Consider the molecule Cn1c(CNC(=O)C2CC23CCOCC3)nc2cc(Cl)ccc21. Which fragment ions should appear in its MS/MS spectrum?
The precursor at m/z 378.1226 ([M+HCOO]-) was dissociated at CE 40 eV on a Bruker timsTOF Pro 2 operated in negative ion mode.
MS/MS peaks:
93.071 ... 4, 129.042 ... 5, 165.022 ... 100, 179.038 ... 9, 180.035 ... 3, 220.030 ... 20, 314.105 ... 3, 332.120 ... 47, 333.114 ... 5
Ion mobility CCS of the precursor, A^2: 190.4
